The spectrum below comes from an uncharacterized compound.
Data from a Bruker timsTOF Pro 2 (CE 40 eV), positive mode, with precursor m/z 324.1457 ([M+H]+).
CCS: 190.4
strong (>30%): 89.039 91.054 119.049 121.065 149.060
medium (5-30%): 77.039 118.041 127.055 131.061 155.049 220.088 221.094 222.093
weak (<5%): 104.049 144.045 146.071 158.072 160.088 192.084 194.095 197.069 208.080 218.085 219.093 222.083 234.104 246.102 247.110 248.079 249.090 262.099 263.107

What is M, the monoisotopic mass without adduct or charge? 323.1382. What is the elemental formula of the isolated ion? C17H18N5O2+. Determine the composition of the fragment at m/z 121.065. C8H9O+. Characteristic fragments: 91.054 = benzyl/tropylium, 77.039 = phenyl. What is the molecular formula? C17H17N5O2. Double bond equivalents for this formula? 12. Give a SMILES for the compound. COCc1cccc(C(=O)Nc2ccc(C)c(-n3cnnn3)c2)c1. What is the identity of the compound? 3-(methoxymethyl)-N-[4-methyl-3-(1H-1,2,3,4-tetrazol-1-yl)phenyl]benzamide.
